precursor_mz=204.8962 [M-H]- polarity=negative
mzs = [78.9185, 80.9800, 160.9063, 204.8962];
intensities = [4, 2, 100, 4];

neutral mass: 205.9037
formula: C5H3BrO2S
precursor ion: C5H2BrO2S-
neutral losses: CO2 (carbon dioxide) to 160.9063
class: Thiophenes / Thiophene carboxylic acids and derivatives
groups: carboxylic acid, thiophene, aryl bromide
smiles: O=C(O)c1ccc(Br)s1
name: 5-Bromothiophene-2-carboxylic acid
instrument: Orbitrap ID-X
collision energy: NCE 15
